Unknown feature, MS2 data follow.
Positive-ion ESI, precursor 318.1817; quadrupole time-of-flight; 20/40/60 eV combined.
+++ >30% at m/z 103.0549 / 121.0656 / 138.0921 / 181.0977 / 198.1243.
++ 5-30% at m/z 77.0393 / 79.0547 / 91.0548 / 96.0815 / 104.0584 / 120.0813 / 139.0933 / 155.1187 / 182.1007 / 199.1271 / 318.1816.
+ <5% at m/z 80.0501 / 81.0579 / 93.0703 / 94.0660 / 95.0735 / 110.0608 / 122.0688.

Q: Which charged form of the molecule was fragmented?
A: [M+H]+
Q: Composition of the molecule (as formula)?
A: C17H23N3O3
Q: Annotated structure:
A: C(NC(=O)NC(CO)c1ccccc1)C(C)c1c(C)noc1C
